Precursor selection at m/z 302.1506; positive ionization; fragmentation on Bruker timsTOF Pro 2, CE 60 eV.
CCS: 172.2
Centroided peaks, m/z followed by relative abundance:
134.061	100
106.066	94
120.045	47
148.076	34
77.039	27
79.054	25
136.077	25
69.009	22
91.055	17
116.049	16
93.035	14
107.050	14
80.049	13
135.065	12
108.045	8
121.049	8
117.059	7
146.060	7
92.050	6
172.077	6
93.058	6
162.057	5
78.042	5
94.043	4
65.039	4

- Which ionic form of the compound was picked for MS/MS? [M+H]+
- What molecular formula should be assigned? C16H19N3O3
- Inferred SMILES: c1ccc2c(c1)OCCN2C(=O)CCc1nc(C(C)C)no1
